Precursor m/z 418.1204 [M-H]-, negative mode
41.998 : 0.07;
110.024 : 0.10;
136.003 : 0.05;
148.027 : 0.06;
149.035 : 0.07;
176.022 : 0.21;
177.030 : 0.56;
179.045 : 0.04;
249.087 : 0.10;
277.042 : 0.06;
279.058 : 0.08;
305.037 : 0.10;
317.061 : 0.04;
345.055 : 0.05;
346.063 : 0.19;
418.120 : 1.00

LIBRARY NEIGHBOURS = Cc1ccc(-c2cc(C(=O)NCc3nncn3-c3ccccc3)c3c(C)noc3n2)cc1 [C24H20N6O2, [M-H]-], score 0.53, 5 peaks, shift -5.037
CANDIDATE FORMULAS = C16H28Cl2FNO6 (-0.2 ppm), C17H23ClF5NO3 (-2.4 ppm), C20H19F2N3O5 (-3.8 ppm), C21H26ClN3S2 (+4.8 ppm); 97 CHNOPSFCl formulas within 5 ppm
FORMULA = C20H19F2N3O5
PRECURSOR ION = C20H18F2N3O5-
FRAGMENTS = 177.030 C8H5N2O3-, 176.022 C8H4N2O3-, 110.024 C5H4NO2-
CLASS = Pyridines and derivatives / Pyridinecarboxylic acids and derivatives
SMILES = c1(O)c2n(cc(C(=O)NCc3ccc(F)cc3F)c1=O)CC1OCCC(C)N1C2=O
NAME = Dolutegravir
INSTRUMENT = Orbitrap ID-X
COLLISION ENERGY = stepped or merged NCE 20/45/60
